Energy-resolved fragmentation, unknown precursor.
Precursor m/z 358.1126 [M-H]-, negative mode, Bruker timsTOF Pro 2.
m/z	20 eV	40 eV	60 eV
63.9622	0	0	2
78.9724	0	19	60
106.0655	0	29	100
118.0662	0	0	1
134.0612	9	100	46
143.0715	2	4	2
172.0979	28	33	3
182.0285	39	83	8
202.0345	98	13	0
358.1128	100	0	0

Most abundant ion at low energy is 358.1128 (C16H21FNO5S-); at high energy it is 106.0655 (C7H8N-).
FRAGMENTS	202.0345 C8H9FNO2S-; 182.0285 C8H8NO2S-; 172.0979 C8H14NO3-; 134.0612 C8H8NO-; 106.0655 C7H8N-; 78.9724 HNO2S-
FORMULA	C16H22FNO5S
SMILES	Cc1ccc(CS(=O)(=O)NCC(C(=O)O)C2CCOCC2)c(F)c1
NAME	3-[(2-fluoro-4-methylphenyl)methanesulfonamido]-2-(oxan-4-yl)propanoic acid
